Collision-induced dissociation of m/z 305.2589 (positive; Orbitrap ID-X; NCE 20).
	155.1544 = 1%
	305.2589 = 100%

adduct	[M+H]+
candidate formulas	C19H32N2O (+0.5 ppm), C16H33FN2O2 (-3.2 ppm), C17H37O2P (-4.9 ppm)
formula	C19H32N2O
groups	secondary amine; tertiary amine; benzene ring; piperazine
smiles	CC(C)(C)c1ccccc1OCCCCCN1CCNCC1
